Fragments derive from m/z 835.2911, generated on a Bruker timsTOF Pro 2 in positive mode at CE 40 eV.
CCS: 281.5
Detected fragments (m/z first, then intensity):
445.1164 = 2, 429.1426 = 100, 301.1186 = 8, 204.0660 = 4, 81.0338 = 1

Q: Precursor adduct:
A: [2M+Na]+
Q: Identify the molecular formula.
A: C23H22N2O5
Q: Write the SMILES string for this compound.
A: CC1Oc2ccccc2N(CC(=O)N(Cc2ccc(O)cc2)Cc2ccco2)C1=O
